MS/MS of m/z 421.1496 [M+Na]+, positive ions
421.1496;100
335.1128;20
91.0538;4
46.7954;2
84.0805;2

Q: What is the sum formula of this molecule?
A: C19H27ClN2O5
Q: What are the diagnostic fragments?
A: 91.0538 = benzyl/tropylium
Q: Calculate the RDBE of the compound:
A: 7
Q: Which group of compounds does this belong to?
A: Hybrid peptides
Q: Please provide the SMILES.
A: COC(=O)CC(NC(=O)C(NC(=O)OC(C)C)C(C)C)c1ccc(Cl)cc1
Q: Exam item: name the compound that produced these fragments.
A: (S,S)-Valifenalate
Q: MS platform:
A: Orbitrap ID-X
Q: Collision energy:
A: stepped or merged NCE 20/45/60
